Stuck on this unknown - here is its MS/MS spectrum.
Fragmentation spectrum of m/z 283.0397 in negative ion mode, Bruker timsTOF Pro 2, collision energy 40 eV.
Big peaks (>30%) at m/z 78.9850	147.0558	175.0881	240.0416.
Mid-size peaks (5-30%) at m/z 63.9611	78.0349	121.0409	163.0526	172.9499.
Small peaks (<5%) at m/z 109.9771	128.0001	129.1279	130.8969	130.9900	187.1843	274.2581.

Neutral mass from [M-H]-: 283.0397 + 1.0073 = 284.0470 Da.
My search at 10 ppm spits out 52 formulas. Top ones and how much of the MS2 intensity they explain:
C11H12N2O5S +1.0 ppm, 84%
C12H14ClN2O2P -4.1 ppm, 78%
C6H12F4N2O4S +5.6 ppm, 85%
C9H9FN6O2S -7.7 ppm, 77%
Result: C11H12N2O5S (+1.0 ppm, RDBE 7). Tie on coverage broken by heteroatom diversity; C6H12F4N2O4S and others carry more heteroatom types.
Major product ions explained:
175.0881 C10H11N2O-, loss of CO4S
163.0526 C8H7N2O2-, loss of C3H4O3S
147.0558 C8H7N2O-, loss of C3H4O4S
121.0409 C6H5N2O-, loss of C5H6O4S
78.9850 CH3O2S-, loss of C10H8N2O3
78.0349 C5H4N-, loss of C6H7NO5S
63.9611 O2S-, loss of C11H11N2O3
Q: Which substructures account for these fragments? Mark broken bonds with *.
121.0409 *NC(=O)c1cccc(*)n1
78.0349 *c1cccc(*)n1
The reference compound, O=C(O)c1cccc(C(=O)NC2CCS(=O)(=O)C2)n1, has the formula C11H12N2O5S.
Any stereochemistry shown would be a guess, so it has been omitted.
